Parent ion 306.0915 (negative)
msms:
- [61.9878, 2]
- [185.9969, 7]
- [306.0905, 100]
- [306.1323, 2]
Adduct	[M-H]-
Formula	C14H17N3O3S
Groups	secondary amine, sulfonamide, benzene ring, pyridine
Name	Hydroxyfasudil
Smiles	O=c1[nH]ccc2c(S(=O)(=O)N3CCCNCC3)cccc12
Instrument	Orbitrap ID-X
Collision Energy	NCE 20
